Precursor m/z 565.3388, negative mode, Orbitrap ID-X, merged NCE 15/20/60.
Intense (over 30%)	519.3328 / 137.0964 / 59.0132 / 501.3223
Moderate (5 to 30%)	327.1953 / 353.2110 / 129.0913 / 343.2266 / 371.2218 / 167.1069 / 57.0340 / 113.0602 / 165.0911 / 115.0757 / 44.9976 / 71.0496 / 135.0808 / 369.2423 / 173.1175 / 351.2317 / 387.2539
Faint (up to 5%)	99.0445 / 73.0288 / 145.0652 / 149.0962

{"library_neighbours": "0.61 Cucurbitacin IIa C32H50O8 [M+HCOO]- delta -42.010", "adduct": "[M+HCOO]-", "candidate_formulas": "C26H44F4N4O2 (+1.1 ppm), C30H48O7 (+1.1 ppm), C28H50F2O4S (+1.6 ppm), C24H50ClN6O2P (-3.0 ppm), C29H51F3S2 (+4.2 ppm); 51 CHNOPSFCl formulas within 5 ppm", "formula": "C30H48O7", "fragments": "327.1953 C21H27O3-, 137.0964 C9H13O-, 59.0132 C2H3O2-", "class": "Lipids and lipid-like molecules / Steroids and steroid derivatives", "smiles": "CC(C)(O)CCC(=O)C(C)(O)C1C(O)CC2(C)C3CC=C4C(CC(O)C(O)C4(C)C)C3(C)C(=O)CC12C", "name": "Cucurbitacin IIb"}
